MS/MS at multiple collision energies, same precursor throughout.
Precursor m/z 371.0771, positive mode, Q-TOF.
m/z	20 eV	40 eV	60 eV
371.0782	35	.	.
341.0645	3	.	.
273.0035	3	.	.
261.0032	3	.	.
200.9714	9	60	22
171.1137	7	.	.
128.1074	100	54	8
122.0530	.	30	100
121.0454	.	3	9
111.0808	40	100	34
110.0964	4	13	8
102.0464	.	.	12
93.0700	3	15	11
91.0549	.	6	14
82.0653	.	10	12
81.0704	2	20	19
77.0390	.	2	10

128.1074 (C7H14NO+) rules the low-energy spectrum, and 122.0530 (C8H7F+) rules the high-energy one.
Q: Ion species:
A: [M+H]+
Q: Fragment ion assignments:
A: 200.9714 C8H7BrF+, 128.1074 C7H14NO+, 122.0530 C8H7F+, 111.0808 C7H11O+, 110.0964 C7H12N+, 102.0464 C8H6+, 93.0700 C7H9+, 82.0653 C5H8N+
Q: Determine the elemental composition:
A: C16H20BrFN2O2
Q: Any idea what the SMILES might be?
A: CC(NC(=O)NC1CC12CCOCC2)c1ccc(Br)cc1F
Q: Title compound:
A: 1-[(1S)-1-(4-bromo-2-fluorophenyl)ethyl]-3-{6-oxaspiro[2.5]octan-1-yl}urea
